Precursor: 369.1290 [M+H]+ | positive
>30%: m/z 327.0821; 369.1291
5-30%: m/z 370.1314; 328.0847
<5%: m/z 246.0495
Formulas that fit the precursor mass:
C13H24ClF3O6 (+1.0 ppm), C15H15F3N6O2 (+2.4 ppm), C15H23F2O6P (+4.6 ppm), C20H17F5O (+4.8 ppm), C9H20F4N6O3S (-9.9 ppm); 113 CHNOPSFCl formulas within 10 ppm
So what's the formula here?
C15H15F3N6O2
For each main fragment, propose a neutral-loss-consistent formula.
327.0821 C12H10F3N6O2+
Annotation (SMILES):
CC(C)n1ncnc1Cn1c(=O)c2ccc(C(F)(F)F)nc2n(C)c1=O
Which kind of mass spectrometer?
Bruker timsTOF Pro 2
Which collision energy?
20 eV
CCS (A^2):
179.6
